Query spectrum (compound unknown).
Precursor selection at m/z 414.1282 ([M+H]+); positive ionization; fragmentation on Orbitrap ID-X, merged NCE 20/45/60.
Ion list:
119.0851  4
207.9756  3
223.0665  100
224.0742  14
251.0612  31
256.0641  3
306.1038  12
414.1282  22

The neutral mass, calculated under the [M+H]+ assumption, is 414.1282 - 1.0073 = 413.1209 Da.
Taking C21H20FN3O3S from the 88 candidates at 5 ppm (0.0 ppm error, RDBE 13).
Which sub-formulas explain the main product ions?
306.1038 C18H13FN3O+, loss of C3H8O2S
256.0641 C14H9FN2O2+, loss of C7H12NOS
251.0612 C15H8FN2O+, loss of C6H13NO2S
223.0665 C14H8FN2+, loss of C7H13NO3S
Fragmentation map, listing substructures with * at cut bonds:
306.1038 *CCC(*)NC(=O)c1cc(-c2ccccn2)nc2cc(F)ccc12
251.0612 *C(=O)c1cc(-c2ccccn2)nc2cc(F)ccc12
223.0665 *c1cc(-c2ccccn2)nc2cc(F)ccc12
Note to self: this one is COC(=O)C(CCSC)NC(=O)c1cc(-c2ccccn2)nc2cc(F)ccc12, C21H20FN3O3S.
